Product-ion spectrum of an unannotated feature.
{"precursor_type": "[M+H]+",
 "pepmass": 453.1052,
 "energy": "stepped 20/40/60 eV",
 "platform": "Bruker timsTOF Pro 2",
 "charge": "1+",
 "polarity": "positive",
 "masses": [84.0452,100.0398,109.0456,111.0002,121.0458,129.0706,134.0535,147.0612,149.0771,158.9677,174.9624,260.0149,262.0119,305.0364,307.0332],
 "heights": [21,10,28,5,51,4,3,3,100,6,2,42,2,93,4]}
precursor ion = C21H23ClFN2O4S+
formula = C21H22ClFN2O4S
smiles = O=C(NC1(c2ccc(F)cc2)CCC1)C1CN(S(=O)(=O)c2ccccc2Cl)CCO1
